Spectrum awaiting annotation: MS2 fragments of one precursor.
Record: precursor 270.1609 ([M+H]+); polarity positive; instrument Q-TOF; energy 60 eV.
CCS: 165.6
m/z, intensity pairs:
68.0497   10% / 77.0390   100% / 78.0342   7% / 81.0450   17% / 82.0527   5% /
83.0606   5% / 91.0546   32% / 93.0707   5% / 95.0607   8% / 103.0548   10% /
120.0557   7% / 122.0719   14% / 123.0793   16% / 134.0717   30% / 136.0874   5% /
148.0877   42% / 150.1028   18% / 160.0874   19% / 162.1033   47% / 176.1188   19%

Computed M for [M+H]+: 270.1609 - 1.0073 = 269.1536
Formula: C16H19N3O, +3.0 ppm, RDBE 9 (one of 12 candidates at 10 ppm).
How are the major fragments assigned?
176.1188 C10H14N3+, loss of C6H6O
162.1033 C9H12N3+, loss of C7H8O
160.0874 C9H10N3+, loss of C7H10O
150.1028 C8H12N3+, loss of C8H8O
148.0877 C8H10N3+, loss of C8H10O
134.0717 C7H8N3+, loss of C9H12O
123.0793 C8H11O+, loss of C8H9N3
91.0546 C7H7+, loss of C9H13N3O
77.0390 C6H5+, loss of C10H15N3O; phenyl
Q: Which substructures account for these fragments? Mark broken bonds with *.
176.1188 *CCn1nc(C2CC2)nc1C1CC1
162.1033 *Cn1nc(C2CC2)nc1C1CC1
160.0874 *Cn1nc(C2CC2)nc1C1CC1
150.1028 *n1nc(C2CC2)nc1C1CC1
Formula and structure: C16H19N3O; c1ccc(OCCn2nc(C3CC3)nc2C2CC2)cc1
